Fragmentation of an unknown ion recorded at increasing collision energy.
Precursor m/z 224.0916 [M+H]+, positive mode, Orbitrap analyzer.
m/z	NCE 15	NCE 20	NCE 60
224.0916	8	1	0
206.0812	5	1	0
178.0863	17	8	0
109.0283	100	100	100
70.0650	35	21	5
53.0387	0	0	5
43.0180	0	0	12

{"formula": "C11H13NO4", "smiles": "Cc1occc1C(=O)NC1(C(=O)O)CCC1"}
